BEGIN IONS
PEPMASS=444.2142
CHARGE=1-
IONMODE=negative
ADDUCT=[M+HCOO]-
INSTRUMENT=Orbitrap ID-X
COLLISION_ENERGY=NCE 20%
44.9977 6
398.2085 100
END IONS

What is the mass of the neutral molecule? 399.2158
Neutral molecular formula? C22H29N3O4
Can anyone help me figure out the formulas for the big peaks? 398.2085 C22H28N3O4-
What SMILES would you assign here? COc1ccc(C2(C(=O)NC3CC(Cn4ccnc4)CC3O)CCOCC2)cc1
